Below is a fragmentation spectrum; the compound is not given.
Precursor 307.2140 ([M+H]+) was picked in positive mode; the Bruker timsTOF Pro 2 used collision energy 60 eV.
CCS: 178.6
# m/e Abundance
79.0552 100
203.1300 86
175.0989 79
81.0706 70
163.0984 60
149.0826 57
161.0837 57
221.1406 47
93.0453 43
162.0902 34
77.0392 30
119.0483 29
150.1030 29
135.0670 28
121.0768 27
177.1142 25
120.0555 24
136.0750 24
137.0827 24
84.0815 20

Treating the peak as [M+H]+ leaves a neutral of 307.2140 - 1.0073 = 306.2067 Da.
Filtering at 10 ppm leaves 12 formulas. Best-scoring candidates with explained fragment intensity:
C14H31N2O3P -1.7 ppm, 43%
C16H26N4O2 +3.7 ppm, 100%
C15H30O6 +8.1 ppm, 58%
C9H23FN10O +8.8 ppm, 46%
m/z 84.0815 unexplained by C15H30O6; explained by C16H26N4O2 as C5H10N+.
With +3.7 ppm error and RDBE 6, C16H26N4O2 fits the fragments better than the alternatives.
What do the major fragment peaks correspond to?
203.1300 C11H15N4+, loss of C5H12O2
175.0989 C9H11N4+, loss of C7H16O2
163.0984 C8H11N4+, loss of C8H16O2
161.0837 C8H9N4+, loss of C8H18O2
149.0826 C7H9N4+, loss of C9H18O2
81.0706 C6H9+, loss of C10H18N4O2
79.0552 C6H7+, loss of C10H20N4O2
The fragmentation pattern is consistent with COC1CC(Nc2cc(N3CCCC3CO)ncn2)C1(C)C, formula C16H26N4O2.
